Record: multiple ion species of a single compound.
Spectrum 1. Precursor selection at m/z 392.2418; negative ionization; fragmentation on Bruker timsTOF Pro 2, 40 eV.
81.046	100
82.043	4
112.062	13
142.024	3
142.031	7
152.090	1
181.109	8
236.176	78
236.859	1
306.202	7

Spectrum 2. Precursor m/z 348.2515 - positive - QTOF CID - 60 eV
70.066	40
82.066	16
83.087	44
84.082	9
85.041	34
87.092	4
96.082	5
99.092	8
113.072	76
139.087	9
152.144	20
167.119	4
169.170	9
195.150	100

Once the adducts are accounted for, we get 347.2436 from 392.2418 as [M+HCOO]-; 347.2442 from 348.2515 as [M+H]+.
What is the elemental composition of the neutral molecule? C17H29N7O
Major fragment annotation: from the [M+HCOO]- precursor, 306.202 C14H24N7O-; 236.176 C13H22N3O-; 112.062 C3H6N5-; 81.046 C4H5N2-
Candidate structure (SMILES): CC(NC(=O)NC1CCN(CC2CCCC2)C1)c1nnnn1C1CC1
